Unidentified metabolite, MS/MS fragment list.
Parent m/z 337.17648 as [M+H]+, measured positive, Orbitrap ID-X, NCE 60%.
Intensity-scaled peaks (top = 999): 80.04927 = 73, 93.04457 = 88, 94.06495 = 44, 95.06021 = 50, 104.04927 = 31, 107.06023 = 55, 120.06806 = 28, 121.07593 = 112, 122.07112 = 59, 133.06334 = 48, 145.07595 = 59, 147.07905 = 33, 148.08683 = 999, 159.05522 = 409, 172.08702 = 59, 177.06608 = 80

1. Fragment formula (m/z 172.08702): C10H10N3+
2. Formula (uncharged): C18H20N6O
3. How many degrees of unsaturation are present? 12
4. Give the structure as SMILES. Cc1ccc(N2CC(N(C)C(=O)c3nn(C)c4ccccc34)C2)nn1
